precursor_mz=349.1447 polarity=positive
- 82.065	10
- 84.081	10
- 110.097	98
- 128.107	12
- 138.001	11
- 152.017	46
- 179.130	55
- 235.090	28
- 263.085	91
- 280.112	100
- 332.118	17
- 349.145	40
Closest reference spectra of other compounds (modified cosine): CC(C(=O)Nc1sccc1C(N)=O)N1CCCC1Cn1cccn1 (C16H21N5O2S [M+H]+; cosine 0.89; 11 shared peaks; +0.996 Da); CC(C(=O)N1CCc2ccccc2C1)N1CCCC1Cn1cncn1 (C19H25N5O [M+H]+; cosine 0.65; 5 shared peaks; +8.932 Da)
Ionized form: [M+H]+
Formula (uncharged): C15H20N6O2S
Key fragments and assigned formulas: 280.112 C13H18N3O2S+; 263.085 C13H15N2O2S+; 179.130 C9H15N4+; 152.017 C7H6NOS+; 110.097 C7H12N+
Tentative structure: CC(C(=O)Nc1sccc1C(N)=O)N1CCCC1Cn1cncn1
Instrument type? Bruker timsTOF Pro 2
CE: 20/40/60 eV combined
Collision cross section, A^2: 182.2
